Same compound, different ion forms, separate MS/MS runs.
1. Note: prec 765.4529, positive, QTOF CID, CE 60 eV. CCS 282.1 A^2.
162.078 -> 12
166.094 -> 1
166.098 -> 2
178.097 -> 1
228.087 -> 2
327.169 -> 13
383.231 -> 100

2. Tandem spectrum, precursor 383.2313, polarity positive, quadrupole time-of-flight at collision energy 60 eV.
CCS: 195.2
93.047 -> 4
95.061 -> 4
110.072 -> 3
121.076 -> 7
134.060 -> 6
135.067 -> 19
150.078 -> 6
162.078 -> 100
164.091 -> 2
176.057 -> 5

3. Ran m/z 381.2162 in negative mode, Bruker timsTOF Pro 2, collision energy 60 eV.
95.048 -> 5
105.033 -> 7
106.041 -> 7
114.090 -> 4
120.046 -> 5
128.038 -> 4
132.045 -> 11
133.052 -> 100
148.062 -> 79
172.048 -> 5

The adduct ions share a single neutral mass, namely 382.2228 from 765.4529 as [2M+H]+, 382.2240 from 383.2313 as [M+H]+, 382.2235 from 381.2162 as [M-H]-.
Give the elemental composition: C19H26N8O
Which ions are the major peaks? from the [2M+H]+ precursor, 383.231 C19H27N8O+, 327.169 C15H19N8O+, 162.078 C7H8N5+
Candidate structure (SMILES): Cc1nnc2ccc(NCC3CC(=O)N(C(C)(C)C)C3c3cnn(C)c3)nn12
